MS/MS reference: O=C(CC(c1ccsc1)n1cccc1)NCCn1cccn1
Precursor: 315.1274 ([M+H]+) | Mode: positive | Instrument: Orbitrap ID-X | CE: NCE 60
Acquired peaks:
44.0493|2.9 C2H6N+; 68.0491|5.3 C4H6N+; 69.0444|7.4 C3H5N2+; 70.0284|19.2 C3H4NO+; 95.0599|39.1 C5H7N2+; 109.0102|40.8 C6H5S+; 112.0864|2.8 C5H10N3+; 136.0212|13.3 C7H6NS+; 137.0052|100.0 C7H5OS+; 138.0658|40.6 C6H8N3O+; 162.0368|23.7 C9H8NS+; 180.0475|19.7 C9H10NOS+
